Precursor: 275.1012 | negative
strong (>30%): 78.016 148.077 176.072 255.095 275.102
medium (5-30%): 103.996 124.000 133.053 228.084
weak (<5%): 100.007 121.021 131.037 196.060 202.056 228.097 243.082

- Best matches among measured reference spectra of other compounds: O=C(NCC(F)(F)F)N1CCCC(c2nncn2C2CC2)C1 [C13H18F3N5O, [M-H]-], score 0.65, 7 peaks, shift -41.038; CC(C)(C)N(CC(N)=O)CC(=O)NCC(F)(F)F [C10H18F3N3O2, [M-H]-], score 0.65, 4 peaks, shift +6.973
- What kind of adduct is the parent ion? [M-H]-
- Deduce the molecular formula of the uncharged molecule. C12H15F3N2O2
- Assigned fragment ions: 255.095 C12H13F2N2O2-; 228.084 C11H12F2NO2-; 176.072 C10H10NO2-; 148.077 C9H10NO-; 133.053 C8H7NO-; 124.000 C3HF3NO-; 103.996 C3F2NO-; 78.016 C2H2F2N-
- What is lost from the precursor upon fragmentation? FH (hydrogen fluoride) to 255.095
- Putative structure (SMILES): COCc1ccccc1CNC(=O)NCC(F)(F)F
- Instrument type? Bruker timsTOF Pro 2
- Collision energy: 20 eV
- Collision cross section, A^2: 159.3
